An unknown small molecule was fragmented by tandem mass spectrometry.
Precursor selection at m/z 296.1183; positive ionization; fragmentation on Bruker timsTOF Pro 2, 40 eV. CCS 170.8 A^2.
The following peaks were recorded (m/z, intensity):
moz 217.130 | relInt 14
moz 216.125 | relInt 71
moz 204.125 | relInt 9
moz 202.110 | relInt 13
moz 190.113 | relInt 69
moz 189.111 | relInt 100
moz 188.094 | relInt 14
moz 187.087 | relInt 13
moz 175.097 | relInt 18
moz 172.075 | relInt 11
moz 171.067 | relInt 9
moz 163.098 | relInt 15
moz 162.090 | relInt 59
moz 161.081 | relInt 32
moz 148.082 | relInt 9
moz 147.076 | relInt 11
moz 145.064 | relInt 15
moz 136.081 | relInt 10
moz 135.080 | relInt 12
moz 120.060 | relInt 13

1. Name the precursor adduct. [M+H]+
2. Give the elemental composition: C12H17N5O2S
3. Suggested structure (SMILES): CCCc1cc(N2CC(S(C)(=O)=O)C2)n2ncnc2n1
